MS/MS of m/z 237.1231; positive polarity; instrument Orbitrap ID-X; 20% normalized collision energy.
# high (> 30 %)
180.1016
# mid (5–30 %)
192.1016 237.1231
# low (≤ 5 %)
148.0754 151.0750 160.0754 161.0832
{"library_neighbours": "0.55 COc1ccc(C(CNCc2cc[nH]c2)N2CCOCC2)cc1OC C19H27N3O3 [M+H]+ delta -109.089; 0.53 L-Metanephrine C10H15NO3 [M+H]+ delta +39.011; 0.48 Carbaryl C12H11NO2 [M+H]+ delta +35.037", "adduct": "[M+H-H2O]+", "neutral_mass": "254.1267", "formula": "C12H18N2O4", "class": "Methoxybenzenes", "smiles": "c1cc(OC)c(C(O)CNC(=O)CN)cc1OC", "name": "midodrine"}
